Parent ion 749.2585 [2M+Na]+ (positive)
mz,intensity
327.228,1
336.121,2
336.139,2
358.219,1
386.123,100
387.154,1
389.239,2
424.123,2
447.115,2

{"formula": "C16H18FN5O4", "instrument": "Bruker timsTOF Pro 2", "collision_energy": "20 eV", "ccs": "267.8"}
